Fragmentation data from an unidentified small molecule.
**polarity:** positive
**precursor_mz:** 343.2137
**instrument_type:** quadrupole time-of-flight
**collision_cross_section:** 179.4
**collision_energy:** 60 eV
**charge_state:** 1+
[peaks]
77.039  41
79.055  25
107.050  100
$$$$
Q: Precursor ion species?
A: [M+H]+
Q: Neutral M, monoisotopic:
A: 342.2056
Q: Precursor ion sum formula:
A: C19H27N4O2+
Q: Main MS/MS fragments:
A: 107.050 C7H7O+; 79.055 C6H7+; 77.039 C6H5+
Q: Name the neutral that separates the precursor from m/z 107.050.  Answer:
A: C12H20N4O
Q: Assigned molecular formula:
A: C19H26N4O2
Q: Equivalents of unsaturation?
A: 9
Q: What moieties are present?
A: alcohol; tertiary amine; benzene ring; pyrrolidine
Q: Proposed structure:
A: OC1(Cn2ccnn2)CCN(Cc2ccccc2OC2CCCC2)C1
